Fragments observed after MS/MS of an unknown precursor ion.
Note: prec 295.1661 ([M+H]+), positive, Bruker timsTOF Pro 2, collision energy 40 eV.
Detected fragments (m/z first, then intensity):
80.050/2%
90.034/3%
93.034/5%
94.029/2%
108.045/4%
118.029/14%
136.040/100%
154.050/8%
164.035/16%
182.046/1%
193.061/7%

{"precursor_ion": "C15H23N2O4+", "formula": "C15H22N2O4", "rdbe": "6", "groups": "carboxylic acid, amide, methoxy, pyridine", "name": "6-[(2-methoxy-3,3-dimethylbutyl)carbamoyl]-2-methylpyridine-3-carboxylic acid", "smiles": "COC(CNC(=O)c1ccc(C(=O)O)c(C)n1)C(C)(C)C"}
